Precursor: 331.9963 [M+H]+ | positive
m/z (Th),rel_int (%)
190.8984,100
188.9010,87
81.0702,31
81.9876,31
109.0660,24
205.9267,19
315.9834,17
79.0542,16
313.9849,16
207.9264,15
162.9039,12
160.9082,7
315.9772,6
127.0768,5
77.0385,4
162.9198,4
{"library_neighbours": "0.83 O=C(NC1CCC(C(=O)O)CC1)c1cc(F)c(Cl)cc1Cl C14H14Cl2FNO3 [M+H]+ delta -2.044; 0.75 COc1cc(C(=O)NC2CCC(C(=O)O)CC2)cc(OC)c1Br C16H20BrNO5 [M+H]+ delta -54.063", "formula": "C12H14BrNO3S", "smiles": "O=C(NCC(CC1CC1)C(=O)O)c1csc(Br)c1", "instrument": "Bruker timsTOF Pro 2", "collision_energy": "20/40/60 eV combined", "ccs": "165.8"}
